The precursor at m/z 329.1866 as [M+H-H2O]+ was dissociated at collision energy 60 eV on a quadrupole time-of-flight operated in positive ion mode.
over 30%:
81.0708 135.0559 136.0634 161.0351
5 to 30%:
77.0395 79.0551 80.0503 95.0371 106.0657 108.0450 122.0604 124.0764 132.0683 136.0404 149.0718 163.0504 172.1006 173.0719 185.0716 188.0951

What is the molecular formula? C19H26N2O4
Give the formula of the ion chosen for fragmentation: C19H25N2O3+
Structure, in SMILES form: CN1C(=O)C(C)(C)COc2ccc(NC(=O)CC3(O)CCCC3)cc21
Molecule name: 2-(1-hydroxycyclopentyl)-N-(3,3,5-trimethyl-4-oxo-2,3,4,5-tetrahydro-1,5-benzoxazepin-7-yl)acetamide
